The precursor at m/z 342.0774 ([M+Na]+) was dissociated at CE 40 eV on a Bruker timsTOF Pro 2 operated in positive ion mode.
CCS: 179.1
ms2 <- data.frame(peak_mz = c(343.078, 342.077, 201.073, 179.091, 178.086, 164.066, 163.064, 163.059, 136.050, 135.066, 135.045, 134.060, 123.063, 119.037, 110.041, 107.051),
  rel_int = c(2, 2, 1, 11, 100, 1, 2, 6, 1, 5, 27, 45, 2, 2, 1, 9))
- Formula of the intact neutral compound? C16H17NO4S
- Which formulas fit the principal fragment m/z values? 178.086 C10H12NO2+; 135.045 C8H7O2+; 134.060 C8H8NO+
- Is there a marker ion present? 135.045 = methylenedioxybenzyl or methoxybenzoyl
- In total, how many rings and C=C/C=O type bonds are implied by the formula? 9
- Identify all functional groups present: amide, sulfone, methoxy, benzene ring
- Translate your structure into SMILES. COc1ccccc1C(=O)NCCS(=O)(=O)c1ccccc1
